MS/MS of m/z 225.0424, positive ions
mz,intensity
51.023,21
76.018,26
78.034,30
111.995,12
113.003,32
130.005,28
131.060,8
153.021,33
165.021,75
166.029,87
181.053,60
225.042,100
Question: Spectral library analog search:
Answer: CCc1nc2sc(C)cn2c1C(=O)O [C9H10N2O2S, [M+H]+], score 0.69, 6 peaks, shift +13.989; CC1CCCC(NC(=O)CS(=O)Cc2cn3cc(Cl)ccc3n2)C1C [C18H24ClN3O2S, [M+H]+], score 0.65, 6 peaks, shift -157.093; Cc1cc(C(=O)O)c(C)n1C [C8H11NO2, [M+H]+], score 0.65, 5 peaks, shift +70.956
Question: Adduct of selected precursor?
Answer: [M+H]+
Question: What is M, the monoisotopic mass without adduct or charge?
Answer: 224.0353
Question: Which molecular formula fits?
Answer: C10H9ClN2O2
Question: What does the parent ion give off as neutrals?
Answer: CO2 (carbon dioxide) to 181.053
Question: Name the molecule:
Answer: 6-chloro-2-ethylimidazo[1,2-a]pyridine-3-carboxylic acid
Question: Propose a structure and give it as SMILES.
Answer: CCc1nc2ccc(Cl)cn2c1C(=O)O
Question: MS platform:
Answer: Orbitrap ID-X, MSn scans merged into one pseudo-MS2
Question: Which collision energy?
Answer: NCE 20/40/45/60 merged
